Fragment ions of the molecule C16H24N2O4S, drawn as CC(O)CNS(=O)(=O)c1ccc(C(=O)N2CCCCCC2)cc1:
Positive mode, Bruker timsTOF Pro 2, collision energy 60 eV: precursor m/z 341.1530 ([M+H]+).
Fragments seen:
strong (>30%): 174.128 [C12H16N+] 104.026 [C7H4O+] 91.054 118.065 [C8H8N+] 132.081 [C9H10N+] 158.097 [C11H12N+] 117.058 [C8H7N+] 159.104 [C11H13N+] 77.038 [C6H5+] 160.076 [C10H10NO+] 146.097 [C10H12N+] 96.081 [C6H10N+] 144.081 [C10H10N+] 131.073 [C9H9N+] 121.028 120.081 [C8H10N+] 133.088 [C9H11N+]
medium (5-30%): 79.054 [C6H7+] 184.993 105.058 [C7H7N+]
